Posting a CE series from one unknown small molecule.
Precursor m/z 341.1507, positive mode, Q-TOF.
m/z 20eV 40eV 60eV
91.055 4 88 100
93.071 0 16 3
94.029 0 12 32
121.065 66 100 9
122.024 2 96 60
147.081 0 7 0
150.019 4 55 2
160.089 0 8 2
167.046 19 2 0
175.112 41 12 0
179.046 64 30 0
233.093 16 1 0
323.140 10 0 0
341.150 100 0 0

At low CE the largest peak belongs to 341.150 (C19H21N2O4+); by high CE, 91.055 (C7H7+) is largest.
Adduct: [M+H]+
Formula: C19H20N2O4
Smiles: COc1ccccc1CC1CCCN1C(=O)c1cccc(C(=O)O)n1
Name: 6-{2-[(2-methoxyphenyl)methyl]pyrrolidine-1-carbonyl}pyridine-2-carboxylic acid
